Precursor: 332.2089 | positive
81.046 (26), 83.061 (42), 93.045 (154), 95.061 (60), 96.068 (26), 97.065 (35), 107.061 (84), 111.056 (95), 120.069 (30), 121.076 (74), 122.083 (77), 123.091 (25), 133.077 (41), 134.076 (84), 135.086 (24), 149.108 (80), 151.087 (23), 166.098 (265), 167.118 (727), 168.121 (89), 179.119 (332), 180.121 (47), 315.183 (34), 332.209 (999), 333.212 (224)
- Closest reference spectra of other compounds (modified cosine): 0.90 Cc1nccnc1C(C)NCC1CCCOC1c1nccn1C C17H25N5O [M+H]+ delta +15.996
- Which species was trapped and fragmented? [M+H]+
- Chemical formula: C17H25N5O2
- Annotated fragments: 179.119 C10H15N2O+, 167.118 C9H15N2O+, 166.098 C8H12N3O+, 149.108 C9H13N2+, 122.083 C7H10N2+, 111.056 C5H7N2O+, 107.061 C6H7N2+, 93.045 C5H5N2+
- Which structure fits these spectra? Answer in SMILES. COCc1nc(C)cc(NCC2CCCOC2c2nccn2C)n1
- Which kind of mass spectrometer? Bruker timsTOF Pro 2
- Energy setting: stepped 20/40/60 eV
- Collision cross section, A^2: 184.8
